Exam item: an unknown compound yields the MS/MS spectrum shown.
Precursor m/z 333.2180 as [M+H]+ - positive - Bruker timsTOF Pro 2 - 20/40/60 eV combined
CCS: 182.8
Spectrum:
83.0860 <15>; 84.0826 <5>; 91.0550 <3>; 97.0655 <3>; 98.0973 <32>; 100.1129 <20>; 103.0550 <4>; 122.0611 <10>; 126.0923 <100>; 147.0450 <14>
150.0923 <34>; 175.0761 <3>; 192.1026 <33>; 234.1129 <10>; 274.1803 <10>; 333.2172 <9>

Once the [M+H]+ adduct is accounted for, M = 333.2180 - 1.0073 = 332.2107 Da.
Q: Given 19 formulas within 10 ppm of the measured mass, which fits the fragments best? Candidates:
C12H28N8OS +0.1 ppm, 90%
C19H28N2O3 +2.2 ppm, 98%
C13H29N6O2P +5.3 ppm, 91%
Top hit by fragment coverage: C19H28N2O3 [+2.2 ppm, RDBE 7]
Taking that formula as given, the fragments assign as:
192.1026 C11H14NO2+, loss of C8H15NO
150.0923 C9H12NO+, loss of C10H17NO2
147.0450 C9H7O2+, loss of C10H22N2O
126.0923 C7H12NO+, loss of C12H17NO2
100.1129 C6H14N+, loss of C13H15NO3
98.0973 C6H12N+, loss of C13H17NO3
83.0860 C6H11+, loss of C13H18N2O3
Identified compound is N-[1-(2-ethoxyphenyl)-3-(4-methylpiperidin-1-yl)-3-oxopropyl]acetamide; C19H28N2O3; CCOc1ccccc1C(CC(=O)N1CCC(C)CC1)NC(C)=O
